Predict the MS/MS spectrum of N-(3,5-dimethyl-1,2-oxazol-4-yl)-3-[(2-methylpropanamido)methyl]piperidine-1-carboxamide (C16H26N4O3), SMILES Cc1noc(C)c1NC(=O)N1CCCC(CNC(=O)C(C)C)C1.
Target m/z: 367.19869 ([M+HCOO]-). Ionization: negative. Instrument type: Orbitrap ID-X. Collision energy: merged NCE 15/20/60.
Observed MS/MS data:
> (321.19278;1.00) C16H25N4O3-
> (183.14966;0.49) C10H19N2O-
> (280.16623;0.34) C14H22N3O3-
> (86.06063;0.12) C4H8NO-
> (44.99774;0.11)
> (96.00863;0.05)
> (70.02932;0.04) C3H4NO-
> (138.04301;0.04) C6H6N2O2-
> (181.13408;0.04) C10H17N2O-
> (137.03523;0.03) C6H5N2O2-
> (41.99809;0.03) CNO-
> (98.02430;0.03)
